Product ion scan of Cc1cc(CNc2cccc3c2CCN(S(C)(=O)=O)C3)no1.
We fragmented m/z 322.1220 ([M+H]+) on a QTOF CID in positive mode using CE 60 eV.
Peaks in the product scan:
mz,intensity
91.055,185
117.058,618
118.064,500
119.073,489
130.066,279
132.081,998
144.069,701
144.082,247
145.076,999
159.091,506
169.076,170
171.092,269
